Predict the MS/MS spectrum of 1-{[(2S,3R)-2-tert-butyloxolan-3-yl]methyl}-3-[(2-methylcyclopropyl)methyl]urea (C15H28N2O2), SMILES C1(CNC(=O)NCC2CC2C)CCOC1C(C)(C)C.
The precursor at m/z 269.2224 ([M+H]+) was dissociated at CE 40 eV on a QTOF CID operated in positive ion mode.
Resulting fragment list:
mz:
79.0551 81.0712 85.0662 95.0865 97.1021 123.1177 140.1448 158.1552
Relative intensity:
18 100 18 16 28 46 29 56
